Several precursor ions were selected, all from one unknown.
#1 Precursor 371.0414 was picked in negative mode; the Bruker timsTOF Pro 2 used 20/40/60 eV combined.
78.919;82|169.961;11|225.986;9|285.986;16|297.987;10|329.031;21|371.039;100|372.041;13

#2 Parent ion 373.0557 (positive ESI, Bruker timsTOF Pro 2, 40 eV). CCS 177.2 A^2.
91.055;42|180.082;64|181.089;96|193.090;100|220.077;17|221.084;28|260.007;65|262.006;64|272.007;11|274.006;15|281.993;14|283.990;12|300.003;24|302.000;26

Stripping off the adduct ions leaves 372.0487 from 371.0414 as [M-H]-, 372.0484 from 373.0557 as [M+H]+.
formula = C18H17BrN2O2
fragments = from the [M+H]+ precursor, 260.007 C13H11BrN+, 193.090 C14H11N+, 181.089 C13H11N+, 180.082 C13H10N+, 91.055 C7H7+
smiles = CCC(=O)N1CC(=O)Nc2ccc(Br)cc2C1c1ccccc1
